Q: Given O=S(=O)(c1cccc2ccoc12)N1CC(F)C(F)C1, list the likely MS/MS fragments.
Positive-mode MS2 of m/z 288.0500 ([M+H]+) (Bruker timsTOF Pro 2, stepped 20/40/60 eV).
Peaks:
mass Intensity
89.039 95
106.047 17
117.034 100
137.005 2
180.996 96
288.051 17
CCS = 153.5
